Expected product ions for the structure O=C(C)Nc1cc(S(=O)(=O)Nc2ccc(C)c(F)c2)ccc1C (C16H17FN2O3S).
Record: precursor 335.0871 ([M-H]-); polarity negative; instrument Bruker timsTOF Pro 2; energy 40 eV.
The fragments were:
| m/z | rel. int. | ion |
|---|---|---|
| 105.059 | 174 | C7H7N- |
| 123.049 | 57 |  |
| 124.057 | 148 | C7H7FN- |
| 147.069 | 999 | C9H9NO- |
| 169.021 | 136 |  |
| 193.021 | 71 |  |
| 229.115 | 66 |  |
| 335.088 | 56 | C16H16FN2O3S- |
